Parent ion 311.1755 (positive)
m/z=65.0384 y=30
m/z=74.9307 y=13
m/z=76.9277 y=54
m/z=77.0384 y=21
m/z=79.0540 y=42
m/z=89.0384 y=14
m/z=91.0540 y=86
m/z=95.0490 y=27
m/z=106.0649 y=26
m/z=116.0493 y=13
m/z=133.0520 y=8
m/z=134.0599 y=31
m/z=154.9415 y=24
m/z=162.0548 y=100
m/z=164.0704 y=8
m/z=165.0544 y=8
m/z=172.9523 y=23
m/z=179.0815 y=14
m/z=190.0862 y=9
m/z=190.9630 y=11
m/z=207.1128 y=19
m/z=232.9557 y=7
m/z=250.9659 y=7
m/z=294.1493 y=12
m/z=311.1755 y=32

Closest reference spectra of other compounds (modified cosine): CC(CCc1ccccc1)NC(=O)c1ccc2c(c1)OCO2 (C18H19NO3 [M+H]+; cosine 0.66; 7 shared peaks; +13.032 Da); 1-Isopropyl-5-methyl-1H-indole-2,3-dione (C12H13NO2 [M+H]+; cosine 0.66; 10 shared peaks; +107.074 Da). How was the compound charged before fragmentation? [M+H-H2O]+. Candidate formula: C19H24N2O3. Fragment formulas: 162.0548 C9H8NO2+; 134.0599 C8H8NO+; 91.0540 C7H7+; 79.0540 C6H7+; 65.0384 C5H5+. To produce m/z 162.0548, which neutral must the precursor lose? C10H15N. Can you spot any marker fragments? 91.0540 = benzyl/tropylium, 77.0384 = phenyl. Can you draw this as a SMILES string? CC(CCc1ccccc1)NCC(O)c1ccc(O)c(C(N)=O)c1. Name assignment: labetalol. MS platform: Orbitrap ID-X, MSn scans merged into one pseudo-MS2. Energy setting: NCE 20/30/40/60 merged.
